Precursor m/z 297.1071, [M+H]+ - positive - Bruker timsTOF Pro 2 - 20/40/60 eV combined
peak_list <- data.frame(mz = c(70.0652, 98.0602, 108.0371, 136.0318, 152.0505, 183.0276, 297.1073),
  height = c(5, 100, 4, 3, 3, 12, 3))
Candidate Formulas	C14H17FN2O2S (+1.2 ppm), C11H15F3N2O4 (+4.8 ppm), C14H20N2OS2 (-6.4 ppm); 40 CHNOPSFCl formulas within 10 ppm
Formula	C14H17FN2O2S
Fragments	183.0276 C9H8FOS+; 136.0318 C8H5FO+; 108.0371 C7H5F+; 98.0602 C5H8NO+; 70.0652 C4H8N+
Diagnostic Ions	70.0652 = pyrrolinium (proline/pyrrolidine immonium)
Smiles	Fc1ccc(C(=O)NC2CC(=O)N(C)C2)cc1CSC
